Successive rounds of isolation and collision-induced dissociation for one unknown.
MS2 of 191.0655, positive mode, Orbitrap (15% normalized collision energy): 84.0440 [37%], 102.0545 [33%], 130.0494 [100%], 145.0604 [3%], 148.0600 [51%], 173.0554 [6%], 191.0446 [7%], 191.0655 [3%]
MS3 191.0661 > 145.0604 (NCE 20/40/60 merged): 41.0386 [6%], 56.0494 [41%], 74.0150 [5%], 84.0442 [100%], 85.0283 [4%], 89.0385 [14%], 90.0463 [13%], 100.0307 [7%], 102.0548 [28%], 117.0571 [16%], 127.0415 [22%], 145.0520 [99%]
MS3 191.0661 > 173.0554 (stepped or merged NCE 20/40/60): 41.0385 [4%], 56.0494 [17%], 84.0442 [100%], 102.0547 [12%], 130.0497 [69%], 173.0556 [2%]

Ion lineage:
C6H11N2O5+ -(CH2O2)-> C5H9N2O3+
C6H11N2O5+ -(H2O)-> C6H9N2O4+
1. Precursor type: [M+H]+
2. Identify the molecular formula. C6H10N2O5
3. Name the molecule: Carglumic acid
4. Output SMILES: NC(=O)NC(CCC(=O)O)C(=O)O
5. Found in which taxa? Homo sapiens, Caenorhabditis elegans
